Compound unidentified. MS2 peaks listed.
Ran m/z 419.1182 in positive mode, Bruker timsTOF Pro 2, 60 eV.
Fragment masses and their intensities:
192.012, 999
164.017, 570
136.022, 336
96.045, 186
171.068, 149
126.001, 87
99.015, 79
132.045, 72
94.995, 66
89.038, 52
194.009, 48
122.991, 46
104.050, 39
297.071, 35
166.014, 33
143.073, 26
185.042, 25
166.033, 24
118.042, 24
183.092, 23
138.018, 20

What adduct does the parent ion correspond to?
[M+H]+
Elemental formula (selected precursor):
C22H19N4O3S+
Going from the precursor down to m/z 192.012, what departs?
C13H13N3O
What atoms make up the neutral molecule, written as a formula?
C22H18N4O3S
Calculate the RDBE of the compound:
16
Which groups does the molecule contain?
amide, benzene ring, pyridine, furan, thiazole
Structure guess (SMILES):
Cc1nc(-c2cc(C(=O)NCc3ccc(C(=O)Nc4ccncc4)cc3)co2)cs1
What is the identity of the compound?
5-(2-methyl-1,3-thiazol-4-yl)-N-({4-[(pyridin-4-yl)carbamoyl]phenyl}methyl)furan-3-carboxamide
